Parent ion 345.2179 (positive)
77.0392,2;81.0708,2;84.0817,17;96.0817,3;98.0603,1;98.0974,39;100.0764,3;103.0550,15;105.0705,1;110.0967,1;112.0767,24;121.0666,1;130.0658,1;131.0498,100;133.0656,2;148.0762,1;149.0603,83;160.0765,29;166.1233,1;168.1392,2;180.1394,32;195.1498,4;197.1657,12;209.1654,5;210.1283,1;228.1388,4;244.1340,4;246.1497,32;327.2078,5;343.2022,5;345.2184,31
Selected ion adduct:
[M+H]+
So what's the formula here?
C20H28N2O3
Number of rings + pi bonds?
8
Suggested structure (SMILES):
O=C(O)c1ccccc1CCN1CCC(CN2CCCCC2=O)CC1
Instrument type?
Bruker timsTOF Pro 2
CE:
40 eV
CCS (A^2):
182.0
